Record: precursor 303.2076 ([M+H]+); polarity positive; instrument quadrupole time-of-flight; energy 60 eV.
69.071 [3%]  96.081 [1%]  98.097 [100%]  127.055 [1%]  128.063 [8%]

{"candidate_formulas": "C18H26N2O2 (+3.0 ppm), C13H26F4N2O (+7.3 ppm), C11H23FN8O (+8.1 ppm), C15H27F5 (-9.8 ppm); 12 CHNOPSFCl formulas within 10 ppm", "formula": "C18H26N2O2", "fragments": "128.063 C10H8+; 98.097 C6H12N+; 69.071 C5H9+", "smiles": "c1ccccc1C1OCCC1CNC(=O)CN1CCCC1C"}
